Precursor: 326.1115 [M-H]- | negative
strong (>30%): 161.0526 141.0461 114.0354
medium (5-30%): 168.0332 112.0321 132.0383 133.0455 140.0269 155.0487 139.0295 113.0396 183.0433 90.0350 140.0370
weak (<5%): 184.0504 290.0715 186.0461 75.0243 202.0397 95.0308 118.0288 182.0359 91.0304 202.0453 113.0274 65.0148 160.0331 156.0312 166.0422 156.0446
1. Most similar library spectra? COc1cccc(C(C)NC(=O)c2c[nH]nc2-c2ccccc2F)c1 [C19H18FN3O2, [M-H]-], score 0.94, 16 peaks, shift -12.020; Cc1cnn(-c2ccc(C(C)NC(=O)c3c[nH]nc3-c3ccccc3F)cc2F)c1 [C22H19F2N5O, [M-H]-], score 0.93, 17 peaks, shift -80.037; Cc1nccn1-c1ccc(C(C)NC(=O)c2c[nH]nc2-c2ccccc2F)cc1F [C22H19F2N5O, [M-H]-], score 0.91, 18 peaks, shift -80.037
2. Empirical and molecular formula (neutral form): C18H15F2N3O
3. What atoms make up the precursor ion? C18H14F2N3O-
4. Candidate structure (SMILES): CC(NC(=O)c1c[nH]nc1-c1ccccc1F)c1cccc(F)c1
5. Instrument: Bruker timsTOF Pro 2
6. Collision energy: 60 eV
7. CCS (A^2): 177.2
